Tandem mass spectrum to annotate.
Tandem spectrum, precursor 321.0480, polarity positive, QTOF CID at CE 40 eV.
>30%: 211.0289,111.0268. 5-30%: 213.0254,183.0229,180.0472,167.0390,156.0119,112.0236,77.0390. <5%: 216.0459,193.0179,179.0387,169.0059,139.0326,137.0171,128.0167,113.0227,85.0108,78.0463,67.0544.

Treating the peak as [M+H]+ leaves a neutral of 321.0480 - 1.0073 = 320.0407 Da.
Of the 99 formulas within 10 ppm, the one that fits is C13H12N4O2S2 (+1.7 ppm, RDBE 10).
Explained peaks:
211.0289 C7H7N4O2S+, loss of C6H6S
179.0387 C7H7N4S+, loss of C6H6O2S
167.0390 C6H7N4S+, loss of C7H6O2S
156.0119 C6H6NO2S+, loss of C7H7N3S
111.0268 C6H7S+, loss of C7H6N4O2S
The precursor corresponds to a C13H12N4O2S2 species with structure Cc1nc(-c2nnc[nH]2)sc1C(=O)OCCc1cccs1.
